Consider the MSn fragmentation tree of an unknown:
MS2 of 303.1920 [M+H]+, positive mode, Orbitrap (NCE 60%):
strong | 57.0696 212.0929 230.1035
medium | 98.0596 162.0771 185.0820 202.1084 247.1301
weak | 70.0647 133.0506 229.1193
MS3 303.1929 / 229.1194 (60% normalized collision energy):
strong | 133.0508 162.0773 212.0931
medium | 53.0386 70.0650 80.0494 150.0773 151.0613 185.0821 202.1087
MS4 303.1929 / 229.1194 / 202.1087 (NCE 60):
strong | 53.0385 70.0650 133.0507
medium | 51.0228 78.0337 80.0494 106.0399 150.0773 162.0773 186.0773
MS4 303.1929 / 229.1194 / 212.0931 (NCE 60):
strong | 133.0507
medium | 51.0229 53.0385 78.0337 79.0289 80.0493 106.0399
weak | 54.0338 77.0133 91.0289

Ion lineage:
C15H23N6O+, minus C4H10O gives C11H13N6+, minus CHN gives C10H12N5+
C15H23N6O+, minus C4H10O gives C11H13N6+, minus H3N gives C11H10N5+
Question: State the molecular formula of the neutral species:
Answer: C15H22N6O
Question: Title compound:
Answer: N-tert-butyl-1-{1-methyl-1H-pyrazolo[3,4-d]pyrimidin-4-yl}pyrrolidine-3-carboxamide
Question: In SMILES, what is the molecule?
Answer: Cn1ncc2c(N3CCC(C(=O)NC(C)(C)C)C3)ncnc21
